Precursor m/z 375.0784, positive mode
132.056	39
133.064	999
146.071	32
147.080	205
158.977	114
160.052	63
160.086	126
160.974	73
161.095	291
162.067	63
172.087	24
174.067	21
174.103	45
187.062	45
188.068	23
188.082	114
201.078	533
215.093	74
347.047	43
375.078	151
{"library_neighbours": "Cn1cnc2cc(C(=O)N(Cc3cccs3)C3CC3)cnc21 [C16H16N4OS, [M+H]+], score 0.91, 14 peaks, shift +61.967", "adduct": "[M+H]+", "neutral_mass": "374.0701", "formula": "C18H16Cl2N4O", "fragments": "215.093 C11H11N4O+; 201.078 C10H9N4O+; 158.977 C7H5Cl2+", "smiles": "Cn1cnc2cc(C(=O)N(Cc3ccc(Cl)c(Cl)c3)C3CC3)cnc21", "instrument": "Bruker timsTOF Pro 2", "collision_energy": "40 eV", "ccs": "186.7"}
